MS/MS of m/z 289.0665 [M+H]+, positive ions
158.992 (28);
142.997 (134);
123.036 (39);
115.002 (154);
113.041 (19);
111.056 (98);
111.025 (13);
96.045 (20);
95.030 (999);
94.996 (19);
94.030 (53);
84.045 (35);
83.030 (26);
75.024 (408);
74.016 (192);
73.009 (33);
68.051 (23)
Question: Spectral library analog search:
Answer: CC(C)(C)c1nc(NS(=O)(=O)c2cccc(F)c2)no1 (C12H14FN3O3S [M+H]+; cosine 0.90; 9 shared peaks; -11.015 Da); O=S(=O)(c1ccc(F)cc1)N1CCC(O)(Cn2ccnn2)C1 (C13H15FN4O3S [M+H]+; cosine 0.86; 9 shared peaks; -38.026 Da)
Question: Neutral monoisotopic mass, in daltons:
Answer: 288.0580
Question: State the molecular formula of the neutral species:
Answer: C11H13FN2O4S
Question: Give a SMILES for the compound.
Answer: NC(=O)C1(O)CCN(S(=O)(=O)c2ccccc2F)C1
Question: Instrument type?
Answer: Bruker timsTOF Pro 2
Question: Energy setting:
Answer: 60 eV
